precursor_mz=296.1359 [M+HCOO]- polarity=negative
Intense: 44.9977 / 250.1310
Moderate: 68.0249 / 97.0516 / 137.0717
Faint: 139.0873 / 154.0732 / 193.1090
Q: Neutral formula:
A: C11H17N5O2
Q: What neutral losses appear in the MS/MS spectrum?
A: CH2O2 (formic acid from the adduct) to 250.1310
Q: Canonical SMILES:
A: CNC(=O)Cn1cnc(NC(=O)CCC2CC2)n1
Q: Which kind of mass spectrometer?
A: Orbitrap ID-X
Q: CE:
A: NCE 20%
